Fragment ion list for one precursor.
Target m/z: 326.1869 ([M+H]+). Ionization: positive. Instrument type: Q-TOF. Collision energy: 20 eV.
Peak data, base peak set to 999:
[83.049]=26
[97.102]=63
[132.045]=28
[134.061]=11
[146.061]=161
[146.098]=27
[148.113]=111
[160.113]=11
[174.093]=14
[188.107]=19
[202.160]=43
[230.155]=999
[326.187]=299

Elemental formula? C19H23N3O2. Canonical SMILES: CC1(C)C(C(=O)Nc2cccc(Cn3cccnc3=O)c2)C1(C)C.
